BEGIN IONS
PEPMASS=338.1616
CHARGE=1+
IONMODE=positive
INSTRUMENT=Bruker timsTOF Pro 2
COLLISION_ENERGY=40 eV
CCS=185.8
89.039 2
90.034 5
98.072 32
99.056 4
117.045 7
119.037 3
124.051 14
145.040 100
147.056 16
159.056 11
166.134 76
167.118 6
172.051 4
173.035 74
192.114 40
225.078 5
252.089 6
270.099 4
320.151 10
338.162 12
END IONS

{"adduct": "[M+H]+", "formula": "C18H19N5O2", "groups": "amide; benzene ring; pyrazole", "smiles": "Cn1nc(C2CCCC2)cc1NC(=O)c1n[nH]c2ccccc2c1=O"}
